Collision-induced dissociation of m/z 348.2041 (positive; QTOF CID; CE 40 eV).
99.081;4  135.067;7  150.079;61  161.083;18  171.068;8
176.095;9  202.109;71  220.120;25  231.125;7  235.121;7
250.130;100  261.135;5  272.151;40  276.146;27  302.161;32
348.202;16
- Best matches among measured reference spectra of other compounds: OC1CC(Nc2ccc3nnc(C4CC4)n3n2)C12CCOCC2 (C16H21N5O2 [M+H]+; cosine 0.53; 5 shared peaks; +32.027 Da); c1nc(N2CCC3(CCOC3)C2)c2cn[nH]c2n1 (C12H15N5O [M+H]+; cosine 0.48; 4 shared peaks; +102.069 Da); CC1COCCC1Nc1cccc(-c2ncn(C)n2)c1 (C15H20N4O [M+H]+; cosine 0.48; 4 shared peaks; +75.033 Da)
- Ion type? [M+H]+
- Neutral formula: C17H25N5O3
- Precursor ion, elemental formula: C17H26N5O3+
- What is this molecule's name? [3-({6-[(3-ethoxycyclobutyl)(methyl)amino]-9H-purin-9-yl}methyl)oxetan-3-yl]methanol
- What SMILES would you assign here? N(C)(c1ncnc2c1ncn2CC1(CO)COC1)C1CC(OCC)C1
